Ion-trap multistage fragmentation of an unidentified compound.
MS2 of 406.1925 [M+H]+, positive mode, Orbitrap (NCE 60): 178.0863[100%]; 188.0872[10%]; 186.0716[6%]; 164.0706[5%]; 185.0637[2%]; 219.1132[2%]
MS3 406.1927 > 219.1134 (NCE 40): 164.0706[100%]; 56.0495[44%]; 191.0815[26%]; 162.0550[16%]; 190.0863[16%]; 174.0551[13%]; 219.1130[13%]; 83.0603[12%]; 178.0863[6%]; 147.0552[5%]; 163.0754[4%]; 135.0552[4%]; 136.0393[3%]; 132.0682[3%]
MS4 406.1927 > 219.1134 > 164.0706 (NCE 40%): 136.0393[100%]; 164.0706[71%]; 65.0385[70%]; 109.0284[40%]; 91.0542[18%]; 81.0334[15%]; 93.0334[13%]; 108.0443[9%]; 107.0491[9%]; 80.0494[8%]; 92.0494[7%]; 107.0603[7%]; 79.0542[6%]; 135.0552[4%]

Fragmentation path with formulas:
C24H25FN3O2+ -(C12H10FN)-> C12H15N2O2+ -(C3H5N)-> C9H10NO2+
formula	C24H24FN3O2
smiles	c1(-c2cncc(CN3CCN(c4cccc5c4OCCO5)CC3)c2)ccc(F)cc1
name	Adoprazine
